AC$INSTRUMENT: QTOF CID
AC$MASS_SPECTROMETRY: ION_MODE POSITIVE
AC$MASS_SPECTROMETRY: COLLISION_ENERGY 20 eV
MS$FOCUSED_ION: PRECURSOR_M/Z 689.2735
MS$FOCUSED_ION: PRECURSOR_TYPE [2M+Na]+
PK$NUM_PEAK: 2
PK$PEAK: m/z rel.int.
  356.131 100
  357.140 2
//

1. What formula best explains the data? C13H18F3N5O2
2. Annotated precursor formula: C26H36F6N10NaO4+
